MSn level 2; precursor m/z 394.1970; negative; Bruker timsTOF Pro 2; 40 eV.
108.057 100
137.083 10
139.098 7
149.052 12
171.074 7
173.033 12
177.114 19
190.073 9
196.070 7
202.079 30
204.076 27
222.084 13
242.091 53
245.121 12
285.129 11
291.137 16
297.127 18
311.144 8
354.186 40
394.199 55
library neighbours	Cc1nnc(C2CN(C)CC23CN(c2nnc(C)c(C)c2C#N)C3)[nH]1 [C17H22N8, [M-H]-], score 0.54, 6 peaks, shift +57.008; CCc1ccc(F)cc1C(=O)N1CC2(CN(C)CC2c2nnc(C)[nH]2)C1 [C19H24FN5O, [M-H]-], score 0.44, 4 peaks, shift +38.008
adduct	[M-H]-
candidate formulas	C18H24F3N7 (-0.6 ppm), C28H26FN (-1.6 ppm), C15H25F4N7O (-3.5 ppm), C12H29ClF3N7O2 (+4.9 ppm), C20H25N7O2 (-6.8 ppm); 65 CHNOPSFCl formulas within 10 ppm
formula	C18H24F3N7
smiles	Cc1nnc(C2CN(C)CC23CN(c2nnc(C(C)C)cc2C(F)(F)F)C3)[nH]1
